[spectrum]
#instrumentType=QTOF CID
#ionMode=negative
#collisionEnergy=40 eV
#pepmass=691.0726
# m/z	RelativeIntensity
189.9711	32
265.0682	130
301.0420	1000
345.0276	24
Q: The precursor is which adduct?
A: [2M-H]-
Q: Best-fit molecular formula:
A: C13H15ClN2O5S
Q: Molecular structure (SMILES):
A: CC1(CNS(=O)(=O)c2ccc(C(=O)O)c(Cl)c2)CCC(=O)N1
